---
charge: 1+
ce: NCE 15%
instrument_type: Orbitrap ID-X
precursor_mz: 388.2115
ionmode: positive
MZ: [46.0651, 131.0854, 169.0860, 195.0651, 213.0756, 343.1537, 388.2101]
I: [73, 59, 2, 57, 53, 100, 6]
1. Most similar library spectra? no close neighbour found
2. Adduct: [M+H]+
3. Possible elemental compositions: C14H33N3O7S (+0.8 ppm), C22H29NO5 (-0.9 ppm), C16H35Cl2N3O3 (-3.4 ppm); 27 CHNOPSFCl formulas within 5 ppm
4. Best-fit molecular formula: C22H29NO5
5. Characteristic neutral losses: C2H7N (dimethylamine or ethylamine) to 343.1537
6. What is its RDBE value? 9
7. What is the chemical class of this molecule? Benzene and substituted derivatives / Benzoic acids and derivatives
8. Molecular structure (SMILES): CCC(COC(=O)c1cc(OC)c(OC)c(OC)c1)(c1ccccc1)N(C)C
9. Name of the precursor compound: 2-(dimethylamino)-2-phenylbutyl 3,4,5-trimethoxybenzoate
